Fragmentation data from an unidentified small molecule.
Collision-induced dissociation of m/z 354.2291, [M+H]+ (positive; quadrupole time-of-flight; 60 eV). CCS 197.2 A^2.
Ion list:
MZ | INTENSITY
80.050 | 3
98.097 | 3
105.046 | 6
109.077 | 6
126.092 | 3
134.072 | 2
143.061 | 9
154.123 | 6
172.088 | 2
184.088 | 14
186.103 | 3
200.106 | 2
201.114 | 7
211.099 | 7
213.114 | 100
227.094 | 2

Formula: C20H27N5O
Smiles: Cc1nc(-c2ccncc2)nc(NCCC(=O)N2CCCCCC2)c1C
Name: 1-(azepan-1-yl)-3-{[5,6-dimethyl-2-(pyridin-4-yl)pyrimidin-4-yl]amino}propan-1-one
